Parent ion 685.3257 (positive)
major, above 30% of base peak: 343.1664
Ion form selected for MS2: [2M+H]+
Proposed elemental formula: C19H22N2O4
Instrument: Bruker timsTOF Pro 2
Which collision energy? 20 eV
Collision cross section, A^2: 250.9
